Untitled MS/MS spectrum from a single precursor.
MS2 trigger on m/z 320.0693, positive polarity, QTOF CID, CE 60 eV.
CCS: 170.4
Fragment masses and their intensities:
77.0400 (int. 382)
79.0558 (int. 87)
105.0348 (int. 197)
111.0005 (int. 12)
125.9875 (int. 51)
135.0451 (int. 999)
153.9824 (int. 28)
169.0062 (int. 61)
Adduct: [M+H]+
Formula: C16H14ClNO4
Smiles: Clc1cccc(OC)c1C(=O)NCc1ccc2c(c1)OCO2
